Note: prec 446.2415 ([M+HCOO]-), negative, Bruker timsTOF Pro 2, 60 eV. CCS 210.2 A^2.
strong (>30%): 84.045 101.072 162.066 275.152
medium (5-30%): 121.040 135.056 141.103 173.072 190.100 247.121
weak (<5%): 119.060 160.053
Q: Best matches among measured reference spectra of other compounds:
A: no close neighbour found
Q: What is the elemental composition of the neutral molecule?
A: C21H31N5O3
Q: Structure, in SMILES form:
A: O=C(CCCNC(=O)NC1CCCCC1)NC1CCN(C(=O)c2ccccn2)C1
Q: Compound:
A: 4-[(cyclohexylcarbamoyl)amino]-N-[1-(pyridine-2-carbonyl)pyrrolidin-3-yl]butanamide
